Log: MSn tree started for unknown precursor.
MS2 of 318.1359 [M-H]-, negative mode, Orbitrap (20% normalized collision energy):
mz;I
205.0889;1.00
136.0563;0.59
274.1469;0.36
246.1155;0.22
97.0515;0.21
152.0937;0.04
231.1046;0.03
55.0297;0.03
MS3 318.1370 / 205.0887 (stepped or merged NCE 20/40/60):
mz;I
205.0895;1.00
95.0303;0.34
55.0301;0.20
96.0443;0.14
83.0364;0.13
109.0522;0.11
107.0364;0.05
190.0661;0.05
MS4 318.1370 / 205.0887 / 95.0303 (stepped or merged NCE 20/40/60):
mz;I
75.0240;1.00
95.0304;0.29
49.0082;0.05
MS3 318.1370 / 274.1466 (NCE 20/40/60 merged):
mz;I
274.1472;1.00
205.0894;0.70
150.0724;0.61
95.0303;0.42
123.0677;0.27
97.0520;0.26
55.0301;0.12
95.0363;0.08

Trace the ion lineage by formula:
C15H17FN5O2-, minus CO2 gives C14H17FN5-
Formula	C15H18FN5O2
Smiles	C(C(=O)O)(c1ccc(F)cc1)N1CCN(c2nncn2C)CC1
